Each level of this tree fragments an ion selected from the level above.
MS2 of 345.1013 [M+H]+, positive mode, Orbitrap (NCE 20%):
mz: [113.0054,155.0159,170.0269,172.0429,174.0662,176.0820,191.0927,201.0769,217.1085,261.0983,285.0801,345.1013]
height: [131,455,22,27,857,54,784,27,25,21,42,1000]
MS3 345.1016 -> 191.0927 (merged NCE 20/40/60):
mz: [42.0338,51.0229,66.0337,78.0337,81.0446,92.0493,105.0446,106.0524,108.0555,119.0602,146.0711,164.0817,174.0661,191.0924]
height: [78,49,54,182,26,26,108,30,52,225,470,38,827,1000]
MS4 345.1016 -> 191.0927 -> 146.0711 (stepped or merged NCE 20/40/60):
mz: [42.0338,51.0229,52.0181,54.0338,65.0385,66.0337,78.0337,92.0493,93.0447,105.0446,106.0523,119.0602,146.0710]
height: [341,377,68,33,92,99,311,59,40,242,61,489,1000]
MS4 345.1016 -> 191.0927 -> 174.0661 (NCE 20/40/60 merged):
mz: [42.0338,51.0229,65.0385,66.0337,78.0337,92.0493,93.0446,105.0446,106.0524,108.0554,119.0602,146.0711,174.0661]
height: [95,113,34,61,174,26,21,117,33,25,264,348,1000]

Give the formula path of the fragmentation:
C16H17N4O3S+ -(C7H6O2S)-> C9H11N4O+ -(CH3NO)-> C8H8N3+
C16H17N4O3S+ -(C7H6O2S)-> C9H11N4O+ -(H3N)-> C9H8N3O+
1. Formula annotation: C16H16N4O3S
2. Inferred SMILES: Cc1cc2ncc(C(=O)NC(CC(=O)O)c3cccs3)c(C)n2n1
